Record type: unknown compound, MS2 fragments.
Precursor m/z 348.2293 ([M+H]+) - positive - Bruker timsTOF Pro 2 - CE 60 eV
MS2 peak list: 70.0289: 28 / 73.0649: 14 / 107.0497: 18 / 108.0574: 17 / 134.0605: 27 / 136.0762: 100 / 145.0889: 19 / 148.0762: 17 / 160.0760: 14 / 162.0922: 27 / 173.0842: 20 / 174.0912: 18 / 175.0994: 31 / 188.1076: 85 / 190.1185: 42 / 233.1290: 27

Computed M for [M+H]+: 348.2293 - 1.0073 = 347.2220
Even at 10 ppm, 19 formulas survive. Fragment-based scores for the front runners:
C19H29N3O3 +3.3 ppm, 100%
C14H27F2N7O -7.2 ppm, 64%
C12H26FN9O2 +7.7 ppm, 66%
C24H29NO -8.3 ppm, 86%
C16H31ClFN5 -9.2 ppm, 68%
Peak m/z 233.1290 is consistent with C13H17N2O2+, a subformula of C19H29N3O3 but not of C24H29NO.
C19H29N3O3 (+3.3 ppm, RDBE 7) gives the best fit to the product ions.
Interpretation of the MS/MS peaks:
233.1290 C13H17N2O2+, loss of C6H13NO
188.1076 C12H14NO+, loss of C7H16N2O2
175.0994 C11H13NO+, loss of C8H17N2O2
173.0842 C11H11NO+, loss of C8H19N2O2
162.0922 C10H12NO+, loss of C9H18N2O2
145.0889 C10H11N+, loss of C9H19N2O3
136.0762 C8H10NO+, loss of C11H20N2O2
134.0605 C8H8NO+, loss of C11H22N2O2
70.0289 C3H4NO+, loss of C16H26N2O2
These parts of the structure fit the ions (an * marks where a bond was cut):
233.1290 *C(=O)NCC1CCN(c2cccc(OC)c2)C1
188.1076 *CC1CCN(c2cccc(OC)c2)C1
175.0994 *C1CCN(c2cccc(OC)c2)C1
173.0842 *CC1CCN(c2cccc(O*)c2)C1
All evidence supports C19H29N3O3 with the connectivity N1(c2cccc(OC)c2)CCC(CNC(=O)N2CCOC(C)(C)C2)C1.
Exact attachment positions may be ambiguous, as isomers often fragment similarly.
